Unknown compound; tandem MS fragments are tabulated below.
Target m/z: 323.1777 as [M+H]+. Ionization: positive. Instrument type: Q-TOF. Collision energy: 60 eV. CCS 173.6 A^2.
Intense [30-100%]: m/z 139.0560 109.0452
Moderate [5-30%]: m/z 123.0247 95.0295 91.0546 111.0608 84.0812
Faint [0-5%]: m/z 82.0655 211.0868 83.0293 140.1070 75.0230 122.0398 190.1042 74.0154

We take [M+H]+, so the intact neutral weighs 323.1777 - 1.0073 = 322.1704 Da.
10 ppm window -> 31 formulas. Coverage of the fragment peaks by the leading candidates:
C17H23FN2O3 +3.6 ppm, 99%
C15H20F2N6 -4.1 ppm, 90%
C11H24FN6O2P +6.8 ppm, 90%
C10H20F2N8O2 +8.4 ppm, 90%
C22H23FO -8.9 ppm, 93%
m/z 84.0812 cannot arise from C22H23FO, but from C17H23FN2O3 it is readily C5H10N+.
Assigned: C17H23FN2O3; ppm error +3.6; rings + double bonds 7.
Product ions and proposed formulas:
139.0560 C8H8FO+, loss of C9H16N2O2
123.0247 C7H4FO+, loss of C10H20N2O2
111.0608 C7H8F+, loss of C10H16N2O3
109.0452 C7H6F+, loss of C10H18N2O3; fluorobenzyl
95.0295 C6H4F+, loss of C11H20N2O3
91.0546 C7H7+, loss of C10H17FN2O3; benzyl/tropylium
84.0812 C5H10N+, loss of C12H14FNO3; tetrahydropyridinium (piperidine type)
Here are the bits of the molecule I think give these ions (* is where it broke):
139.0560 *C(=O)C(*)c1ccc(F)cc1
111.0608 *C(*)c1ccc(F)cc1
109.0452 *C(*)c1ccc(F)cc1
95.0295 *c1ccc(F)cc1
Formula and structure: C17H23FN2O3; CCC(=O)NC1CCCN(C(C(=O)OC)c2ccc(F)cc2)C1
